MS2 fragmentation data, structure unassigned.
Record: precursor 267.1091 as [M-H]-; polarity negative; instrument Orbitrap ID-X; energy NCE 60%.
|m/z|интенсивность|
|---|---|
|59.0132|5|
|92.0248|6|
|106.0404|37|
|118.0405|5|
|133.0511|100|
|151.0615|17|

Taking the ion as [M-H]-, the neutral mass is 267.1091 + 1.0073 = 268.1164 Da.
Within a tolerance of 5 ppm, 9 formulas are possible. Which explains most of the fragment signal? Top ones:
C11H24O3S2 -1.2 ppm, 13%
C10H20O8 +2.1 ppm, 3%
C12H17FN4S +2.2 ppm, 87%
C11H16N4O4 -2.9 ppm, 100%
m/z 151.0615 fits C6H7N4O- from C11H16N4O4 but has no sub-formula in C12H17FN4S.
Note: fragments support C11H16N4O4 best. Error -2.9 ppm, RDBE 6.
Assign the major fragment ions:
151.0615 C6H7N4O-, loss of C5H8O3
118.0405 C6H4N3-, loss of C5H11NO4
106.0404 C5H4N3-, loss of C6H11NO4
92.0248 C4H2N3-, loss of C7H13NO4
59.0132 C2H3O2-, loss of C9H12N4O2
The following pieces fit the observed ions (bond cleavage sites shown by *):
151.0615 *n1cnc2c1NC=NCC2O
59.0132 *OC(*)CO
Ontology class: Imidazodiazepines
The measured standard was pentostatin (C11H16N4O4), SMILES OCC1OC(n2cnc3c2NC=NCC3O)CC1O.
